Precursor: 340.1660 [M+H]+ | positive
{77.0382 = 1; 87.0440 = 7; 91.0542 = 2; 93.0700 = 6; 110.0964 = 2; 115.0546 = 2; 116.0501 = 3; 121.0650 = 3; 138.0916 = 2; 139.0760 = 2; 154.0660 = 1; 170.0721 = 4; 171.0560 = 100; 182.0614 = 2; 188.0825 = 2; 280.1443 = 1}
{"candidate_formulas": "C19H21N3O3 (+1.3 ppm), C9H19F2N9O3 (+2.5 ppm), C14H21F4N3O2 (+5.1 ppm), C9H22ClF4N7 (+7.6 ppm), C7H18F5N9O (+9.7 ppm); 45 CHNOPSFCl formulas within 10 ppm", "formula": "C19H21N3O3", "name": "rac-methyl (1R,2R,4R,5R)-5-(5-phenyl-1H-pyrazole-3-amido)bicyclo[2.2.1]heptane-2-carboxylate", "smiles": "c1cccc(-c2cc(C(=O)NC3CC4CC3CC4C(=O)OC)n[nH]2)c1", "instrument": "Bruker timsTOF Pro 2", "collision_energy": "40 eV", "ccs": "181.9"}
